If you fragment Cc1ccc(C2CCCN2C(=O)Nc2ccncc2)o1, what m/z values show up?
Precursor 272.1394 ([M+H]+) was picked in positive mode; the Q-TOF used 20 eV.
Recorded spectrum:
strong (>30%): 95.0606 121.0401 135.0810 152.1077 178.0869 272.1395
medium (5-30%): 70.0651 109.0654 117.0701 134.0961
weak (<5%): 96.0445
CCS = 164.0
